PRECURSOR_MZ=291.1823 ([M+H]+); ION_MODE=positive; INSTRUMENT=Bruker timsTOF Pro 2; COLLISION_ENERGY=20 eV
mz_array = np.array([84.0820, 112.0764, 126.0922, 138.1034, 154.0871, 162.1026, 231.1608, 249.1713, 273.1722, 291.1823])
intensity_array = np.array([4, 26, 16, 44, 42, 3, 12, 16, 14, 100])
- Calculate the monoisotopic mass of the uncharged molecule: 290.1743
- Formula, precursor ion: C15H23N4O2+
- Fragment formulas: 249.1713 C13H21N4O+; 154.0871 C8H12NO2+; 138.1034 C7H12N3+; 126.0922 C7H12NO+; 112.0764 C6H10NO+
- Ion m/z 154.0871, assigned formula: C8H12NO2+
- What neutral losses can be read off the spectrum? C2H2O (ketene) to 249.1713
- Key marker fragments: 84.0820 = tetrahydropyridinium (piperidine type)
- Molecular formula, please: C15H22N4O2
- What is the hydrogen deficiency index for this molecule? 7
- Annotated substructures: amide, piperidine, pyrazole
- SMILES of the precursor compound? CC(=O)N1CCCC(C(=O)Nc2cc(C3CC3)n(C)n2)C1
